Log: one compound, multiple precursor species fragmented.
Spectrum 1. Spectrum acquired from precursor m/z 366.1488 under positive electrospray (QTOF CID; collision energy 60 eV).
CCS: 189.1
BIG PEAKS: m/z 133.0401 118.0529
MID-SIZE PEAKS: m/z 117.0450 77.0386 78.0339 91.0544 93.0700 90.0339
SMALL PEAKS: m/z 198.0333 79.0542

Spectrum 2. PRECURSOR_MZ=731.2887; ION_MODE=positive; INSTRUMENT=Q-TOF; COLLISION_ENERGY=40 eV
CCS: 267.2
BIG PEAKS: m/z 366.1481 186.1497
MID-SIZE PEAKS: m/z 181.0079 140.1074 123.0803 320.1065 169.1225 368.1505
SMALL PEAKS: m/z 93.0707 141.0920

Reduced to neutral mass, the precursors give 365.1415 from 366.1488 as [M+H]+; 365.1407 from 731.2887 as [2M+H]+.
Q: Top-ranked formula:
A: C17H23N3O4S
Q: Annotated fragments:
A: from the [M+H]+ precursor, 118.0529 C7H6N2+; 117.0450 C7H5N2+; 93.0700 C7H9+; 91.0544 C7H7+; 77.0386 C6H5+
Q: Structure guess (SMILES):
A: CCOC1CC(NS(=O)(=O)c2c[nH]c3ncccc23)C12CCOCC2
